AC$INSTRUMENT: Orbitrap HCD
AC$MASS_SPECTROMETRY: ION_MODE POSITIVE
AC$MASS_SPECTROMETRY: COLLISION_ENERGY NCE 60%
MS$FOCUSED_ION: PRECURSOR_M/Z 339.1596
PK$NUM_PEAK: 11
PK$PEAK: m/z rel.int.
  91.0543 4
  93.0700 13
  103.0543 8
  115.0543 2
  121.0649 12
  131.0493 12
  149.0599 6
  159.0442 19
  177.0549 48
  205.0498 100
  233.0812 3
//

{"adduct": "[M+H]+", "neutral_mass": "338.1518", "formula": "C21H22O4", "fragments": "233.0812 C13H13O4+; 93.0700 C7H9+; 91.0543 C7H7+", "groups": "benzene ring", "smiles": "CCOc1ccc2c(C)c(Cc3ccccc3)c(=O)oc2c1OCC", "name": "3-benzyl-7,8-diethoxy-4-methyl-2H-chromen-2-one"}
